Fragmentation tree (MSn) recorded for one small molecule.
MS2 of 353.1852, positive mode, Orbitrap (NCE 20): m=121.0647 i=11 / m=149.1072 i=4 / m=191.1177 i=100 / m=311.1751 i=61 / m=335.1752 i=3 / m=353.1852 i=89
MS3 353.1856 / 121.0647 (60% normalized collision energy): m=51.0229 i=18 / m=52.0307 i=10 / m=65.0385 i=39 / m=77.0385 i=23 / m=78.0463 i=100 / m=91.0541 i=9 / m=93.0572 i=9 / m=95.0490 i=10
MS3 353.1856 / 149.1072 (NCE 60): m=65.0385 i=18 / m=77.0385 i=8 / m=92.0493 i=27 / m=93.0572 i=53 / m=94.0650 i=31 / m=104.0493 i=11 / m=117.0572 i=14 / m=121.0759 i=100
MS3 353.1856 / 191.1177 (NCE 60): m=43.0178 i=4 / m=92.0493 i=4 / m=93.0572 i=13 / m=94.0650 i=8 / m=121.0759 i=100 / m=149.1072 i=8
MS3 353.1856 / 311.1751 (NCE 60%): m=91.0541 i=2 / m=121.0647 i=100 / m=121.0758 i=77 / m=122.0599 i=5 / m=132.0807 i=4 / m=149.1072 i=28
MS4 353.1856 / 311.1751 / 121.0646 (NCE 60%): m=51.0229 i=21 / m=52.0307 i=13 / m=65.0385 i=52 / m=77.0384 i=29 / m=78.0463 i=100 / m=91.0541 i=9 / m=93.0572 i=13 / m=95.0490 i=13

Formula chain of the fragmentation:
C21H25N2O3+, minus C13H16N2O2 gives C8H9O+
C21H25N2O3+, minus C12H12O3 gives C9H13N2+
C21H25N2O3+, minus C10H10O2 gives C11H15N2O+
C21H25N2O3+, minus C2H2O gives C19H23N2O2+, minus C11H14N2O gives C8H9O+
Question: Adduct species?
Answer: [M+H]+
Question: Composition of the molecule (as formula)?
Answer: C21H24N2O3
Question: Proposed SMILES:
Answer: COc1ccc(CCC(=O)Nc2ccc3c(c2)N(C(C)=O)CCC3)cc1
